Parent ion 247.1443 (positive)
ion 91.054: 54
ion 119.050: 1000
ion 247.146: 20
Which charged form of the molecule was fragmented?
[M+H]+
Write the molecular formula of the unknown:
C14H18N2O2
Composition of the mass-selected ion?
C14H19N2O2+
SMILES:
CC(=O)N1CCN(C(=O)c2ccc(C)cc2)CC1
Instrument:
Bruker timsTOF Pro 2
Collision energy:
20 eV
CCS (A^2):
158.9
